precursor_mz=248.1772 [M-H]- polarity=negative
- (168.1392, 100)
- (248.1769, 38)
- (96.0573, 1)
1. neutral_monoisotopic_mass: 249.1841
2. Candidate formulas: C14H23N3O (+1.5 ppm), C11H24FN3O2 (-3.1 ppm), C13H28ClNO (-5.9 ppm); 5 CHNOPSFCl formulas within 10 ppm
3. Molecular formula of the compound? C14H23N3O
4. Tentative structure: CC1CC(C(=O)NCc2ncc[nH]2)CC(C)(C)C1
5. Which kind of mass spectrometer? Bruker timsTOF Pro 2
6. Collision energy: 20 eV
7. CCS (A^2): 170.6
